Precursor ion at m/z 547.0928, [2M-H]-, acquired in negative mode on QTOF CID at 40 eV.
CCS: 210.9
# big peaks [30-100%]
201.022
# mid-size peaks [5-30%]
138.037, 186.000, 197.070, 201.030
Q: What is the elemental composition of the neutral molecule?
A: C11H14O6S
Q: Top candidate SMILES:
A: COc1ccc(S(=O)(=O)CCC(=O)O)cc1OC
